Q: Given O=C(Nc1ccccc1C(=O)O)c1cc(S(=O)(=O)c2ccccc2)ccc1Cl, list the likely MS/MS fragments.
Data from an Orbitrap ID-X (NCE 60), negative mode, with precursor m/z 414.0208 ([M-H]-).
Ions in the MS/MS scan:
41.998:35 63.962:41 93.034:17 118.029:62 141.001:100 165.058:47 193.053:63 196.040:20 209.048:71 258.022:21 306.058:14 334.053:34
